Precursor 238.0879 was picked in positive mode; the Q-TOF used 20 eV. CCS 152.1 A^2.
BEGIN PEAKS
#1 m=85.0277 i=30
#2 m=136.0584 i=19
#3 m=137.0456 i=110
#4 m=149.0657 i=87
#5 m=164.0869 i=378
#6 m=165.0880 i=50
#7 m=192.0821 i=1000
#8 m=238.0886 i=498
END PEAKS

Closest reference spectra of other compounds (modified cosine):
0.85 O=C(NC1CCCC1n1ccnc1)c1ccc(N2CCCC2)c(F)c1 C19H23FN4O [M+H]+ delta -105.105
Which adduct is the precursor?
[M+H-CH3OH]+
Give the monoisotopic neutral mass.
269.1063
Best-fit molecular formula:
C13H16FNO4
Assign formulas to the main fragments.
192.0821 C11H11FNO+; 164.0869 C10H11FN+; 149.0657 C9H8FN+; 85.0277 C4H5O2+
Top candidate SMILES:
COCC(C)(NC(=O)c1cc(C)cc(F)c1)C(=O)O
